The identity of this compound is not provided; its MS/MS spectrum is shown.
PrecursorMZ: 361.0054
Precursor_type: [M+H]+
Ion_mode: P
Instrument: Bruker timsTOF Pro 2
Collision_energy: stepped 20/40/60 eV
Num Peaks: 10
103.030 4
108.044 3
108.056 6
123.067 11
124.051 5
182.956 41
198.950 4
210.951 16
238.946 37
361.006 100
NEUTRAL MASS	359.9970
PRECURSOR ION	C13H10BrN6O2+
FORMULA	C13H9BrN6O2
RDBE	12
GROUPS	benzene ring; imidazole; pyrazole; aryl bromide
SMILES	Cn1cc(-c2noc(-c3cc(Br)cc4[nH]c(=O)[nH]c34)n2)cn1
